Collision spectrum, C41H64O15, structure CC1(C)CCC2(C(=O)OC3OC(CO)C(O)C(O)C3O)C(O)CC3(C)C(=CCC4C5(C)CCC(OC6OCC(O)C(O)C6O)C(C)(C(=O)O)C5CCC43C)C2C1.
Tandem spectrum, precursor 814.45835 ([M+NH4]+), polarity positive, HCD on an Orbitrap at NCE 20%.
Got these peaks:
180.08667 150
187.14830 181 C14H19+
221.15363 166 C14H21O2+
411.32633 322 C28H43O2+
439.32140 999 C29H43O3+
457.33185 425 C29H45O4+
467.31519 171 C30H43O4+
485.32673 339 C30H45O5+
